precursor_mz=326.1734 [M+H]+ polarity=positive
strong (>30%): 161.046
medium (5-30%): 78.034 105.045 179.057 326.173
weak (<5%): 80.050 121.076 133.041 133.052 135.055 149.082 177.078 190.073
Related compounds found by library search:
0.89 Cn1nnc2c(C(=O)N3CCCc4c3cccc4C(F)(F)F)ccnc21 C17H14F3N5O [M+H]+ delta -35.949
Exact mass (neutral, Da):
325.1651
Top-ranked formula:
C16H19N7O
Write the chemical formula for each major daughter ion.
161.046 C7H5N4O+, 105.045 C6H5N2+, 78.034 C5H4N+
Give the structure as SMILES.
c1(C(=O)N2CCC(c3ccnn3C)CC2)ccnc2c1nnn2C
Which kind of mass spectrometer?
Bruker timsTOF Pro 2
CE:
40 eV
CCS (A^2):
176.1
